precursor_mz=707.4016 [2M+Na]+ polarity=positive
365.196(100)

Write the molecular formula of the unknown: C19H26N4O2
MS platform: Bruker timsTOF Pro 2
Collision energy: 40 eV
CCS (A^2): 266.4
